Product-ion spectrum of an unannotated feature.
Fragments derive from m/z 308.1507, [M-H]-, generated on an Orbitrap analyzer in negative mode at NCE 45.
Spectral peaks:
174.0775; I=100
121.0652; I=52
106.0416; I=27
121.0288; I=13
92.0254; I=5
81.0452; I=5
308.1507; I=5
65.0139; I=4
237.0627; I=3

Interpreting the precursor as [M-H]- gives M = 308.1507 + 1.0073, i.e. 309.1580 Da.
Mass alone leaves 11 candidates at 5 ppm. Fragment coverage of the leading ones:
C9H23N7O3S -1.1 ppm, 90%
C16H23NO5 +1.1 ppm, 45%
C17H19N5O -3.2 ppm, 93%
The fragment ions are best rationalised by C17H19N5O (delta -3.2 ppm, RDBE 11).
With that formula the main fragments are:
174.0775 C8H8N5-, loss of C9H10O
121.0652 C8H9O-, loss of C9H9N5
92.0254 C4H2N3-, loss of C13H16N2O
81.0452 C4H5N2-, loss of C13H13N3O
65.0139 C3HN2-, loss of C14H17N3O
Observed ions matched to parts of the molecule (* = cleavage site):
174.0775 *Nc1cc(-n2ccnc2C)ncn1
121.0652 *Cc1cccc(OC)c1
92.0254 *Nc1cc(*)ncn1
81.0452 *n1ccnc1C
Formula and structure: C17H19N5O; COc1cccc(CCNc2cc(-n3ccnc3C)ncn2)c1
